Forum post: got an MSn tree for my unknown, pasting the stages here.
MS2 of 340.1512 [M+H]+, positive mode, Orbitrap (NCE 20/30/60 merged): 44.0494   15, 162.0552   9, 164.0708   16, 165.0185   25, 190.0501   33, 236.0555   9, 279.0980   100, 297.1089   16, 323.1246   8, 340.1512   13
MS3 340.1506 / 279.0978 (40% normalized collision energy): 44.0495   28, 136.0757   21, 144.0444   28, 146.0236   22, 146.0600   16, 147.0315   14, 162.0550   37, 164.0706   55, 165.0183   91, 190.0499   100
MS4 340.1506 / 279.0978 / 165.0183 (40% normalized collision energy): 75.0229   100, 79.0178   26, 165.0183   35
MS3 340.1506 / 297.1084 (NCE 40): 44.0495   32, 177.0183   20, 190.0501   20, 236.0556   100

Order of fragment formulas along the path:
C15H22N3O6+, minus C2H7NO gives C13H15N2O5+
C15H22N3O6+, minus C2H5N gives C13H17N2O6+
1. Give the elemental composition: C15H21N3O6
2. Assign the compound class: Benzene and substituted derivatives / Benzoic acids and derivatives
3. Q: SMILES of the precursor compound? O=C(NCCO)c1cc(C(=O)NCCO)cc(C(=O)NCCO)c1
4. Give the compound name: LM 22A4
